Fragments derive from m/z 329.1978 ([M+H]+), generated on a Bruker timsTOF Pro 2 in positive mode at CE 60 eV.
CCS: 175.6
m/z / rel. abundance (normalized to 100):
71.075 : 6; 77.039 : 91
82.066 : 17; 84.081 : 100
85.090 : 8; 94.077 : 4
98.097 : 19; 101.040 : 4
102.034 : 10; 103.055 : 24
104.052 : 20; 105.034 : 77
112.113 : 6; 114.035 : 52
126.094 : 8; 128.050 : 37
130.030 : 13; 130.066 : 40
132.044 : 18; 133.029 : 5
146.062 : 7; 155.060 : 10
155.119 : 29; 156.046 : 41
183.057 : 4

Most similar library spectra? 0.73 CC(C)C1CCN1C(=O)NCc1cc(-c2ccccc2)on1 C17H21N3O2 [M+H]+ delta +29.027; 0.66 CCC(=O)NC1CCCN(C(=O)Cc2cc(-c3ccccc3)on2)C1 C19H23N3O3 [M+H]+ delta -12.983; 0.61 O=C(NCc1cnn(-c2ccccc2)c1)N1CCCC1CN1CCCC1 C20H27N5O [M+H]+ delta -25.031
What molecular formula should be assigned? C18H24N4O2
List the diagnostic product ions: 77.039 = phenyl
Best-matching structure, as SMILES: Cc1noc(-c2ccccc2)c1NC(=O)N1CCC(CN(C)C)C1
